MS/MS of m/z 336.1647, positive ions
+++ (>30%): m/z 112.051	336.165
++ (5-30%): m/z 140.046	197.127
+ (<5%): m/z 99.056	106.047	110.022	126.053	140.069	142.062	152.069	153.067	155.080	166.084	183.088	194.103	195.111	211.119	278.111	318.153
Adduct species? [M+H]+. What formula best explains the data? C13H20F3N5O2. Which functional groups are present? amide; tertiary amine; trifluoromethyl. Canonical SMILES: CC1CN(CC(F)(F)F)CCN(C(=O)Cn2ncn(C)c2=O)C1. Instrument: Bruker timsTOF Pro 2. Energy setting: 20/40/60 eV combined. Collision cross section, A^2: 165.4.
